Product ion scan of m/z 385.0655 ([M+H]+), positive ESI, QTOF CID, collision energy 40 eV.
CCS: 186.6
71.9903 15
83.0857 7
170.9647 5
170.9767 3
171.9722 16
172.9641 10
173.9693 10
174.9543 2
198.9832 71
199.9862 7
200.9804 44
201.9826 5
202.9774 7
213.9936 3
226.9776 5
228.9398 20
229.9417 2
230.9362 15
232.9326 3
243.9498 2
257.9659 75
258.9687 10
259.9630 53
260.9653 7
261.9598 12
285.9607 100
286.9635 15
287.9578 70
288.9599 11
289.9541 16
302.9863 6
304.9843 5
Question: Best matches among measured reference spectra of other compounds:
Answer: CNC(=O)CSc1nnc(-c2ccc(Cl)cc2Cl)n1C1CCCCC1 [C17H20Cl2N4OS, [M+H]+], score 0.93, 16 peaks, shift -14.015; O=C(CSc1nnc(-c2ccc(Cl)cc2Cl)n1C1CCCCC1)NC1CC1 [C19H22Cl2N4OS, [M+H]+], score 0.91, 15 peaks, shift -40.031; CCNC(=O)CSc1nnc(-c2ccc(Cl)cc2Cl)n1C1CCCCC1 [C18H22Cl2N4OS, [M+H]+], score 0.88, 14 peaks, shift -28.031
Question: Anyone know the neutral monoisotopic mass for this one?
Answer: 384.0578
Question: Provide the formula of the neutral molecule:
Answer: C16H18Cl2N4OS
Question: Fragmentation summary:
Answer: 83.0857 C6H11+; 71.9903 C2H2NS+
Question: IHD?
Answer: 9
Question: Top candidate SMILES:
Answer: NC(=O)CSc1nnc(-c2ccc(Cl)cc2Cl)n1C1CCCCC1
